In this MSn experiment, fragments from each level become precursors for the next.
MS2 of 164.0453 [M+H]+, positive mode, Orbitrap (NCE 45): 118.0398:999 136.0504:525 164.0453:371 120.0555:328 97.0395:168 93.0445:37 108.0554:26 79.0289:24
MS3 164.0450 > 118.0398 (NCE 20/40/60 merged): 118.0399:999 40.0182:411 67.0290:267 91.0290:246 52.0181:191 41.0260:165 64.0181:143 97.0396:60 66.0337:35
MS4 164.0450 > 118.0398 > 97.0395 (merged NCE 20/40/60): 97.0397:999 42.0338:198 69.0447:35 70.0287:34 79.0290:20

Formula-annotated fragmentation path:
C7H6N3O2+ -(CH2O2)-> C6H4N3+
FORMULA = C7H5N3O2
SMILES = O=C(O)c1cnc2nccn2c1
NAME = IMIDAZO[1,2-A]PYRIMIDINE-6-CARBOXYLIC ACID
